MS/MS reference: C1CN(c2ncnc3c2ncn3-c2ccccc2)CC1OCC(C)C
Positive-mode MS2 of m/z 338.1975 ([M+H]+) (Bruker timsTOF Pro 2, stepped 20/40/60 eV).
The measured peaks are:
+++ [>30%] at m/z 264.125 [C15H14N5+] 338.198 [C19H24N5O+].
++ [5-30%] at m/z 168.056 195.067 [C11H7N4+] 197.082 [C11H9N4+] 247.098 [C15H11N4+] 248.094 [C14H10N5+] 249.101.
Collision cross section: 188.0
